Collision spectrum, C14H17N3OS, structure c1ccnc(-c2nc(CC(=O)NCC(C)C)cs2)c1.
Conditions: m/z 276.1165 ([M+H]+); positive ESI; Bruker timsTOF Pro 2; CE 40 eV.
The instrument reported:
70.9955  52
105.0455  127
175.0334  1000 [C9H7N2S+]
202.0443  152 [C10H8N3S+]
203.0294  132
Ion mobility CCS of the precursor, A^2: 165.8
